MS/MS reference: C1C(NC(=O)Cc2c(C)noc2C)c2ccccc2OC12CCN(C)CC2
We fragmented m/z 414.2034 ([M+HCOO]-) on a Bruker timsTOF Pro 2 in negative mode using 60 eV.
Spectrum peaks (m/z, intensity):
120.046 : 100 | 118.030 : 39 | 93.035 : 20
